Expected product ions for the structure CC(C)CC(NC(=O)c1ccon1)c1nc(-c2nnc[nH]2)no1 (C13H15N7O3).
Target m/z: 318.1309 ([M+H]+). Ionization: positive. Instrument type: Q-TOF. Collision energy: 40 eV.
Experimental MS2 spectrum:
>30%: 96.0086 [C4H2NO2+] | 5-30%: 82.0299 / 113.0351 [C4H5N2O2+] / 125.0353 [C5H5N2O2+] / 138.0419 [C4H4N5O+] / 139.0513 [C6H7N2O2+] | <5%: 69.0714 [C5H9+] / 95.0364
Collision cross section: 184.0
